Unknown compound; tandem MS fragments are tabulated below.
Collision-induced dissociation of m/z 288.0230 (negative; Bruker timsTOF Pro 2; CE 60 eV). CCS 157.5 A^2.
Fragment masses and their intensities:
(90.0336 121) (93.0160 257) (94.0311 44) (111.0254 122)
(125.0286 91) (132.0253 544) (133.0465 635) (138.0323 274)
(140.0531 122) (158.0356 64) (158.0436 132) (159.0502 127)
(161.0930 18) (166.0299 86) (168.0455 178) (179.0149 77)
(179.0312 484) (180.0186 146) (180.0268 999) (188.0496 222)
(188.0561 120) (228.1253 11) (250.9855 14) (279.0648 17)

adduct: [M-H]-
formula: C12H10ClF2NO3
groups: carboxylic acid, amide, benzene ring, pyrrolidine, aryl fluoride, aryl chloride
smiles: O=C(O)C1CCCN1C(=O)c1cc(F)c(F)cc1Cl
name: 1-(2-chloro-4,5-difluorobenzoyl)pyrrolidine-2-carboxylic acid
